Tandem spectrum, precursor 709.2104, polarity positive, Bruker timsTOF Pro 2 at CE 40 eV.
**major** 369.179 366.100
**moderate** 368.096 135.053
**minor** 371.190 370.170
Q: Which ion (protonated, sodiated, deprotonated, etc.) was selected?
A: [2M+Na]+
Q: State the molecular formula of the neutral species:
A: C16H17N5O2S
Q: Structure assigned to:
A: 1-[(5-methyl-1,3-oxazol-4-yl)methyl]-3-[4-(methylsulfanyl)-1-phenyl-1H-pyrazol-5-yl]urea
Q: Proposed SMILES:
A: CSc1cnn(-c2ccccc2)c1NC(=O)NCc1ncoc1C
